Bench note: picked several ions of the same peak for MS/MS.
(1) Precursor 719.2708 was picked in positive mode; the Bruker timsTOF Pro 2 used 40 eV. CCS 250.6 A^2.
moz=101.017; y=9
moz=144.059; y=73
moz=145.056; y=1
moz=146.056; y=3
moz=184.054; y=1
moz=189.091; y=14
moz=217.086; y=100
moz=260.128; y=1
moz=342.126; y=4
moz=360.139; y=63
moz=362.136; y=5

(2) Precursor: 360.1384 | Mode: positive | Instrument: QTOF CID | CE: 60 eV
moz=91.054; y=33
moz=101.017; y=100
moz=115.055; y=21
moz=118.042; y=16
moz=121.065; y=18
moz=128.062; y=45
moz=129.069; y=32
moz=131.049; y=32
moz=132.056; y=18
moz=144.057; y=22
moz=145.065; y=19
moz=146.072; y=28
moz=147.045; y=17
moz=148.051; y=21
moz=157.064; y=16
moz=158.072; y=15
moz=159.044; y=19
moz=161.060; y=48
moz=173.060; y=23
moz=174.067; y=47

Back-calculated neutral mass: 359.1318 from 719.2708 as [2M+H]+; 359.1311 from 360.1384 as [M+H]+.
Which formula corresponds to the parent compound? C18H21N3O3S
MS2 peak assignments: from the [2M+H]+ precursor, 217.086 C13H13O3+; 189.091 C12H13O2+; 144.059 C5H10N3S+; 101.017 C3H5N2S+
Annotation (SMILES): COc1ccc2c(c1)C1(CCO2)CC1C(=O)NC(C)c1nnc(C)s1
